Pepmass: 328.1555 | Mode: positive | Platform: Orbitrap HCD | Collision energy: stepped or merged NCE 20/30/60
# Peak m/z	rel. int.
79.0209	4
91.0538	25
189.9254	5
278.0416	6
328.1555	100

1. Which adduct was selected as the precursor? [M+Na]+
2. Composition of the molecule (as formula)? C14H27NO4S
3. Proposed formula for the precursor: C14H27NNaO4S+
4. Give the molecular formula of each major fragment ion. 91.0538 C7H7+
5. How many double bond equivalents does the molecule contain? 2
6. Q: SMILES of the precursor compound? COC(=O)C(C)(C)CS(=O)(=O)N1CC(C)CCCC1C
